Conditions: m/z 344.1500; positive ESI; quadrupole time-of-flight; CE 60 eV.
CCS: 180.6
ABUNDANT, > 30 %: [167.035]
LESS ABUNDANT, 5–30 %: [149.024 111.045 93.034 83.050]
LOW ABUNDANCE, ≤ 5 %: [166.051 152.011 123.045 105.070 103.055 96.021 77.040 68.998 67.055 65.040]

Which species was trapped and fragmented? [M+H]+. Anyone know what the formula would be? C19H21NO5. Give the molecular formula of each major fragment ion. 167.035 C8H7O4+; 149.024 C8H5O3+; 93.034 C6H5O+. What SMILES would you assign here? CCc1oc(C(=O)N2CC(C)OCC2c2ccccc2)cc1C(=O)O.
